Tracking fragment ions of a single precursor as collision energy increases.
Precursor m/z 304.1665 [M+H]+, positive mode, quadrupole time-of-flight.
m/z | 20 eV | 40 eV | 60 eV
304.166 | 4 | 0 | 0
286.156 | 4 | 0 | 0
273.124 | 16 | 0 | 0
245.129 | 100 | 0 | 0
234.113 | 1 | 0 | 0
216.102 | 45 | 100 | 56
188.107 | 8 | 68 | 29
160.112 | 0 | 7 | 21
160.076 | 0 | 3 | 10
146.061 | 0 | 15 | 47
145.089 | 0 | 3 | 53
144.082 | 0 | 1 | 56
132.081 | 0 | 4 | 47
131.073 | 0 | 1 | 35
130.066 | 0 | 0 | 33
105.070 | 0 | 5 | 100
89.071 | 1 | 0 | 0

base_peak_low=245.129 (C14H17N2O2+); base_peak_high=105.070 (C8H9+)
Formula: C16H21N3O3
Smiles: c1(C)ccc(N2CCC(C(=O)NCC(=O)NC)C2=O)cc1C
